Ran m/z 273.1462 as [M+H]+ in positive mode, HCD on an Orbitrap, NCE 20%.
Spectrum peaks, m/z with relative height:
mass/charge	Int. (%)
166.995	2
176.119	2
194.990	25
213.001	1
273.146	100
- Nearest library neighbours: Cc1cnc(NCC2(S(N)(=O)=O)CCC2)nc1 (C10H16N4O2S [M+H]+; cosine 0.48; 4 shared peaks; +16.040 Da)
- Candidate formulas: C15H19F3O (+0.5 ppm), C13H16N6O (+1.3 ppm), C9H21FN2O6 (+2.1 ppm), C10H17FN6O2 (-2.9 ppm), C11H21N4O2P (-4.7 ppm); 8 CHNOPSFCl formulas within 5 ppm
- Which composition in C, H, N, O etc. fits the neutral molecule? C13H16N6O
- Degrees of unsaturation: 9
- Annotation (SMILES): O=c1[nH]nc(CNc2nc(C3CC3)nc3c2CCC3)[nH]1
